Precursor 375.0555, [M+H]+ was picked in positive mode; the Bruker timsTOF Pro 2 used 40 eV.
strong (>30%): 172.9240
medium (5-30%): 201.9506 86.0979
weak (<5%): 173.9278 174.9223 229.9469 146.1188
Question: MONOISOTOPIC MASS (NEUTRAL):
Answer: 374.0477
Question: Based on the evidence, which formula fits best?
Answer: C14H19BrN2O5
Question: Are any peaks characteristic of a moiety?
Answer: 86.0979 = leucine/isoleucine immonium
Question: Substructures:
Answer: ester, amide, methoxy, furan, aryl bromide
Question: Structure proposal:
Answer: COC(=O)C(CC(C)C)NC(=O)CNC(=O)c1ccc(Br)o1
Question: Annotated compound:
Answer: methyl 2-{2-[(5-bromofuran-2-yl)formamido]acetamido}-4-methylpentanoate
